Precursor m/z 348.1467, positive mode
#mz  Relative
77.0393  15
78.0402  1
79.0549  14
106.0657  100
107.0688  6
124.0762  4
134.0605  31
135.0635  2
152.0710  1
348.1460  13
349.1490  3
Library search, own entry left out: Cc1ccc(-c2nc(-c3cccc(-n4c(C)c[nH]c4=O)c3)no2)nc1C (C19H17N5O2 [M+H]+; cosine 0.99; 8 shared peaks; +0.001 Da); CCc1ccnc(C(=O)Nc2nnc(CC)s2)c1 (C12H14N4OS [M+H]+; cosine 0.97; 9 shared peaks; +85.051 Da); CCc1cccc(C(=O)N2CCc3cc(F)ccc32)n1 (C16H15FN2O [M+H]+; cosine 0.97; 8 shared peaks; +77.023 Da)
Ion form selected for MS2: [M+H]+
Which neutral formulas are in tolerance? C11H19ClFN9O (+2.6 ppm), C19H17N5O2 (+3.5 ppm), C14H18ClN9 (+5.9 ppm), C14H17F4N5O (+7.2 ppm), C13H28ClFNO4P (-9.9 ppm); 63 CHNOPSFCl formulas within 10 ppm
Proposed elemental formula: C19H17N5O2
SMILES: Cc1cnc(-c2nc(-c3cccc(-n4c(C)c[nH]c4=O)c3)no2)c(C)c1
Instrument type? Bruker timsTOF Pro 2
CE: stepped 20/40/60 eV
Collision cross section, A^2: 192.1
